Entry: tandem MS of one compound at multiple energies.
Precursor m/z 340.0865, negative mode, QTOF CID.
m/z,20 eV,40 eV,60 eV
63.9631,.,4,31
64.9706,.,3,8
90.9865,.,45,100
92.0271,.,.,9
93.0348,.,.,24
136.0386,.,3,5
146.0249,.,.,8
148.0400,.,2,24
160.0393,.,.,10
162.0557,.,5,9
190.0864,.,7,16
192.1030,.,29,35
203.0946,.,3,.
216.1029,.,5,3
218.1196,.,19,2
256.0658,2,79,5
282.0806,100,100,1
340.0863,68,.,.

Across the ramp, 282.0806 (C13H16NO4S-) is the base peak at the low end and 90.9865 (C2H3O2S-) at the high end.
Anyone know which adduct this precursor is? [M-H]-. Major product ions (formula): 282.0806 C13H16NO4S-, 256.0658 C11H14NO4S-, 218.1196 C13H16NO2-, 192.1030 C11H14NO2-, 190.0864 C11H12NO2-, 148.0400 C8H6NO2-, 93.0348 C6H5O-, 90.9865 C2H3O2S-. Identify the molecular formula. C15H19NO6S. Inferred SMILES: CC1CN(C(=O)c2cccc(OCC(=O)O)c2)CCS(=O)(=O)C1. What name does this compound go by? 2-[3-(6-methyl-1,1-dioxo-1lambda6,4-thiazepane-4-carbonyl)phenoxy]acetic acid.
